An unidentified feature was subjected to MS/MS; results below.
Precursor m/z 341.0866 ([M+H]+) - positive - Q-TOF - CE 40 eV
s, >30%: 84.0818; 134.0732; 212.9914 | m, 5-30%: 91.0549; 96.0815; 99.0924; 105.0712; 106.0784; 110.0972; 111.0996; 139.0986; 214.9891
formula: C15H21BrN2O2
groups: amide, primary amine, benzene ring, piperidine, aryl bromide
name: 1-(3-aminopiperidin-1-yl)-2-(2-bromo-4-methylphenoxy)propan-1-one
smiles: O(c1ccc(C)cc1Br)C(C)C(=O)N1CCCC(N)C1
